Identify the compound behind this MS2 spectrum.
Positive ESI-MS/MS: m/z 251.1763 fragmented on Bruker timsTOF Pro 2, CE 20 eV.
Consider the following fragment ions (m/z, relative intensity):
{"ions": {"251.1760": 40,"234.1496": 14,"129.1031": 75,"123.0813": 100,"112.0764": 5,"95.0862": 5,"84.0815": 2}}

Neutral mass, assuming [M+H]+: 251.1763 - 1.0073 = 250.1690 Da.
Considering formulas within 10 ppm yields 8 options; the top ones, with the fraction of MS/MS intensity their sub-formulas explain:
C11H23FN2O3 -1.0 ppm, 38%
C14H22N2O2 +3.6 ppm, 93%
C7H19FN8O +9.7 ppm, 93%
Parsimony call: C14H22N2O2 (+3.6 ppm, RDBE 5) beats C7H19FN8O, which covers the fragments equally but needs more heteroatom kinds.
Given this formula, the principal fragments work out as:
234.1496 C14H20NO2+, loss of ammonia (H3N)
129.1031 C6H13N2O+, loss of C8H10O
123.0813 C8H11O+, loss of C6H12N2O
112.0764 C6H10NO+, loss of C8H13NO
95.0862 C7H11+, loss of C7H12N2O2
Structure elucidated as NC(=O)C1CCCN(C(=O)C=C2CCCCC2)C1; its formula is C14H22N2O2.
